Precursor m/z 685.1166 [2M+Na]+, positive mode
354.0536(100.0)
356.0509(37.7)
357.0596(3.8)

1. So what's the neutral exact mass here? 331.0645
2. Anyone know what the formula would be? C14H18ClNO4S
3. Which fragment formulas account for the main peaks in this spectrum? 354.0536 C14H18ClNNaO4S+
4. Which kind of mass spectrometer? Bruker timsTOF Pro 2
5. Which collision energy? 20 eV
6. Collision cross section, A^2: 247.7
